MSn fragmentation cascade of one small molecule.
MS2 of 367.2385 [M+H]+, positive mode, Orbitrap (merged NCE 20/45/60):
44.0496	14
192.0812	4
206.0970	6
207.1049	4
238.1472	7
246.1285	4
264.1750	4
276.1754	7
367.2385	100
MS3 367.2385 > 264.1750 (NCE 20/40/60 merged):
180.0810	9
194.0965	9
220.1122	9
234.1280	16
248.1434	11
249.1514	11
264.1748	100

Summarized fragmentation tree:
C23H31N2O2+ -(C4H9NO2)-> C19H22N+
Neutral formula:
C23H30N2O2
Which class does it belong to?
Ergoline and derivatives / Clavines and derivatives
From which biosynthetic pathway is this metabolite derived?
Alkaloids; Tryptophan alkaloids; Ergot alkaloids
Record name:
Fumigaclavine C
Tentative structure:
C=CC(C)(C)c1[nH]c2cccc3c2c1CC1C3C(OC(C)=O)C(C)CN1C
Organism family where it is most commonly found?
Trichocomaceae
